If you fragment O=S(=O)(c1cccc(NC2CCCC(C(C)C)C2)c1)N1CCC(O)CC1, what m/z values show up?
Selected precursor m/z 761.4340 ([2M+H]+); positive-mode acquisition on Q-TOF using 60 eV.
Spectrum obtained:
92.050[0.05] 156.011[0.10] 185.038[0.54] 216.174[0.09] 239.085[1.00]
257.096[0.31]
Ion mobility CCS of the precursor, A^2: 280.7
